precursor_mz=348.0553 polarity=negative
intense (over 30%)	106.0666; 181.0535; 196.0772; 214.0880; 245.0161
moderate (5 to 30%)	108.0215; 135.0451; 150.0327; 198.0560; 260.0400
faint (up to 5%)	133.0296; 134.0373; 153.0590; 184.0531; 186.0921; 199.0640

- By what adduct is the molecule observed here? [M-H]-
- Determine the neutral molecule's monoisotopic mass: 349.0620
- MolecularFormula: C16H15NO6S
- What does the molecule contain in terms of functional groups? carboxylic acid, aniline nitrogen, sulfonamide, benzene ring
- Report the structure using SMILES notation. C1COc2cccc(S(=O)(=O)N(C)c3ccccc3C(=O)O)c2O1
- Instrument: Bruker timsTOF Pro 2
- Collision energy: 40 eV
- Collision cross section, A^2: 169.4
